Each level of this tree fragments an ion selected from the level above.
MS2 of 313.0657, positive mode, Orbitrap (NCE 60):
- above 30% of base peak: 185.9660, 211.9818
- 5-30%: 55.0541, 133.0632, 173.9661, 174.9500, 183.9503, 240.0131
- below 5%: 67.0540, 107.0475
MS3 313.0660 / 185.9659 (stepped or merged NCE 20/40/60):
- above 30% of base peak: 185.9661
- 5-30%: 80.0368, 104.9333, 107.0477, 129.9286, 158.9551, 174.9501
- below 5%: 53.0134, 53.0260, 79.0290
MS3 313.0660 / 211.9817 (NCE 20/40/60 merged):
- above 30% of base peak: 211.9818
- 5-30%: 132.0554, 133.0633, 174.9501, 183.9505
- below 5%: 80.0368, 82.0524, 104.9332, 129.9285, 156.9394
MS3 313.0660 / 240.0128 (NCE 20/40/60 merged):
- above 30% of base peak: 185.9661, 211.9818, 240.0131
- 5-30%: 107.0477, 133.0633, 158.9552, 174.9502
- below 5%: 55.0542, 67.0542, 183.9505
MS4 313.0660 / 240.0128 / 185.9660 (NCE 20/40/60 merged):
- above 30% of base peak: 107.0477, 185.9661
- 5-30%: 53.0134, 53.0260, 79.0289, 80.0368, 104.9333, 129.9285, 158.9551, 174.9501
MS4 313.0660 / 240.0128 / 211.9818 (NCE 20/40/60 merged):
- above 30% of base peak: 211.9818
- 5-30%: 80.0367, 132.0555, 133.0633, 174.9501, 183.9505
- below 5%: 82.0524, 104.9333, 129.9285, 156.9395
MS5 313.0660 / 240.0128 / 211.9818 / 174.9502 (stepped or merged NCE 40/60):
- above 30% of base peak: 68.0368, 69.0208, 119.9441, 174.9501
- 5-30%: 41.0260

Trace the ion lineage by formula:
C12H18BrN4O+, minus C7H13NO gives C5H5BrN3+
C12H18BrN4O+, minus C5H11NO gives C7H7BrN3+
C12H18BrN4O+, minus C3H7NO gives C9H11BrN3+, minus C4H6 gives C5H5BrN3+
C12H18BrN4O+, minus C3H7NO gives C9H11BrN3+, minus C2H4 gives C7H7BrN3+
Question: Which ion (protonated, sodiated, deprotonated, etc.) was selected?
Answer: [M+H]+
Question: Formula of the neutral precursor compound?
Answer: C12H17BrN4O
Question: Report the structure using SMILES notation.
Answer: CC(=O)N(C)C1CCN(c2ncc(Br)cn2)CC1
